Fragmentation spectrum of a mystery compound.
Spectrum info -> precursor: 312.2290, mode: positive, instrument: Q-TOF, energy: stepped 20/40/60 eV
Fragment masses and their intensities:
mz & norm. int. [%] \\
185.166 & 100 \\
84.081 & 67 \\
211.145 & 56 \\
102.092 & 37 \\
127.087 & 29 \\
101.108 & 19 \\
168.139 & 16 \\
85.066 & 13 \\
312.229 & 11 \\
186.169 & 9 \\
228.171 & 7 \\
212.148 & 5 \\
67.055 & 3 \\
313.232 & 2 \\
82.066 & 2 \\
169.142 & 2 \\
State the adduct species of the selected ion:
[M+H]+
Give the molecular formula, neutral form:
C16H29N3O3
Which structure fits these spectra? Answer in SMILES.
CC(C)CC(=O)N1CCC(NC(=O)NC2CCOCC2)CC1
